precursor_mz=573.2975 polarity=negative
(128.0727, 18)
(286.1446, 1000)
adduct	[2M-H]-
formula	C17H21NO3
smiles	C1CCN(C(=O)C2CCCc3ccccc32)CC1C(=O)O
instrument	Bruker timsTOF Pro 2
collision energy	20 eV
ccs	234.8
